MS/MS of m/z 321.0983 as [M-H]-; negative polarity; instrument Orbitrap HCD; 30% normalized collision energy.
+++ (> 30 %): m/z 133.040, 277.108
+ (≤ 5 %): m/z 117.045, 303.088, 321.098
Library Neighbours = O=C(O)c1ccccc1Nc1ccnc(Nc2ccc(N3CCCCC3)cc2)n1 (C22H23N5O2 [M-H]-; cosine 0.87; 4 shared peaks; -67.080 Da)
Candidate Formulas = C7H20F2N6O2S2 (-0.5 ppm), C17H14N4O3 (-3.1 ppm), C11H19ClN4O5 (+3.7 ppm); 31 CHNOPSFCl formulas within 5 ppm
Formula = C17H14N4O3
Smiles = O=C(O)c1ccccc1Nc1ccnc(Nc2cccc(O)c2)n1
Name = 4-anilinopyrimidine 8c
